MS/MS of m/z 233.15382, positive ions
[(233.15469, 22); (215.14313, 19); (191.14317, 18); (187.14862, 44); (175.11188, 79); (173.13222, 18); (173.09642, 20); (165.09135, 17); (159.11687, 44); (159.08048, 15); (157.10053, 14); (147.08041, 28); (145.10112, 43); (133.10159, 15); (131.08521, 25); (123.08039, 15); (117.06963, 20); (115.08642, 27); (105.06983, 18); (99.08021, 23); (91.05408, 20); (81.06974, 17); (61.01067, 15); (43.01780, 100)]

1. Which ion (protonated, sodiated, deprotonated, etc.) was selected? [M+H-H2O]+
2. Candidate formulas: C15H22O3 (+0.9 ppm), C13H24F2S (+1.7 ppm), C8H22N6OS (-1.9 ppm), C9H23N4O2P (+5.0 ppm); 6 CHNOPSFCl formulas within 5 ppm
3. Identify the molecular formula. C15H22O3
4. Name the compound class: Lipids and lipid-like molecules > Prenol lipids > Sesquiterpenoids
5. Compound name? Aerugidiol
6. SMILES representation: CC1=CC(=O)C(=C(C)C)CC2C(C)(O)CCC12O
7. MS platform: Orbitrap ID-X
8. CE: 30% (normalized)
